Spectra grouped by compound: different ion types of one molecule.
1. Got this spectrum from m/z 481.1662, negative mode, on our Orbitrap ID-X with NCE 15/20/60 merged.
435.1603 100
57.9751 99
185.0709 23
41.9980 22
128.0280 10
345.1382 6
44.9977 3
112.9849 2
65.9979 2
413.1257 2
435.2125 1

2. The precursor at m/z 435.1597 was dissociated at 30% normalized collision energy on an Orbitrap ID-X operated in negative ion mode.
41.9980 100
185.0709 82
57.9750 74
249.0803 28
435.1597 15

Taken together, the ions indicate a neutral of 436.1680 from 481.1662 as [M+HCOO]-, 436.1670 from 435.1597 as [M-H]-.
FORMULA: C22H24N6O2S
FRAGMENTS: from the [M+HCOO]- precursor, 435.1603 C22H23N6O2S-, 41.9980 CNO-
SMILES: CC1CCCN(c2nn3c(C(=O)NCCc4c[nH]c5ccccc45)cc(=O)nc3s2)C1
